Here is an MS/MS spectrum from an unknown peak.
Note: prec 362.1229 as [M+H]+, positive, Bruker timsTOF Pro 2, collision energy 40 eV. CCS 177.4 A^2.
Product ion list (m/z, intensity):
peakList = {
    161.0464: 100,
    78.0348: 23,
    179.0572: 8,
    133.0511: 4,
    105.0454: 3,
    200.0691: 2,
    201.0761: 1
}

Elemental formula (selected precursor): C17H15F3N5O+
Assign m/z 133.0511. C6H5N4+
So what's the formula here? C17H14F3N5O
Functional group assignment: amide, benzene ring, pyridine, trifluoromethyl
Elucidated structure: Cn1nnc2c(C(=O)N3CCCc4c3cccc4C(F)(F)F)ccnc21
